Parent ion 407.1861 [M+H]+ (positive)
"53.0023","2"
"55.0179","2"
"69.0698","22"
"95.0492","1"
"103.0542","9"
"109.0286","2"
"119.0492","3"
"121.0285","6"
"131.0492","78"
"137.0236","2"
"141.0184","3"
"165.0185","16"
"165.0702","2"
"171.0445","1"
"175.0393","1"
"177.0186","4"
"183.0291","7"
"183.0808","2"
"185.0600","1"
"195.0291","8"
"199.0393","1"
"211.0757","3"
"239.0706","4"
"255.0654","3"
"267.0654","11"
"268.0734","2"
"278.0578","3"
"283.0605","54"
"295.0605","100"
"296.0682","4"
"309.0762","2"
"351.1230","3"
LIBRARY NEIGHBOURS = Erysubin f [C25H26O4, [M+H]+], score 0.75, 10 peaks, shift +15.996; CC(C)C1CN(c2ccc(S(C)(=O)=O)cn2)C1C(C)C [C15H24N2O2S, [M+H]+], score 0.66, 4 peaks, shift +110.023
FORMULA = C25H26O5
CLASS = Isoflav-2-enes
NP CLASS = Shikimates and Phenylpropanoids > Isoflavonoids
GROUPS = phenol, benzene ring, prenyl
SMILES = CC(C)=CCc1cc(-c2coc3c(CC=C(C)C)c(O)cc(O)c3c2=O)ccc1O
NAME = isolupalbigenin
REPORTED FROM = Lupinus luteus, Ulex parviflorus, Ulex airensis, among others
INSTRUMENT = Orbitrap ID-X
COLLISION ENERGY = NCE 60
